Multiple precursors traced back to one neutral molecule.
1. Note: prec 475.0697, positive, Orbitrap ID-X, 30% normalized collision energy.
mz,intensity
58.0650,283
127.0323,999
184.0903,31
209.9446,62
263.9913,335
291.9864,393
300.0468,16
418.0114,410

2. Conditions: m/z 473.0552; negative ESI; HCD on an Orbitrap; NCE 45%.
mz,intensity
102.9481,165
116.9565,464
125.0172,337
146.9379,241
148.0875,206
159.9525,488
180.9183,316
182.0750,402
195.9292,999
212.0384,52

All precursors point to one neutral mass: 474.0624 from 475.0697 as [M+H]+, 474.0625 from 473.0552 as [M-H]-.
Formula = C18H23ClN4O3S3
Fragments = from the [M-H]- precursor, 195.9292 C4H3ClNO2S2-; 182.0750 C8H12N3S-; 180.9183 C4H2ClO2S2-; 159.9525 C4H2NO2S2-; 116.9565 C4H2ClS-
Smiles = CCN1CCc2nc(NC(=O)C3CCN(S(=O)(=O)c4ccc(Cl)s4)CC3)sc2C1
